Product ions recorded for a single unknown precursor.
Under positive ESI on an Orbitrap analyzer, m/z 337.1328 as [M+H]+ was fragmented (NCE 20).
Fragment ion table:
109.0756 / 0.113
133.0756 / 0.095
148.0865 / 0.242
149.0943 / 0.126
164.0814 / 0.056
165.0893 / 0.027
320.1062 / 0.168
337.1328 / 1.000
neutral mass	336.1256
precursor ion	C15H21N4O3S+
formula	C15H20N4O3S
smiles	COc1cccc(S(=O)(=O)N2CC(N)C(c3cn(C)cn3)C2)c1
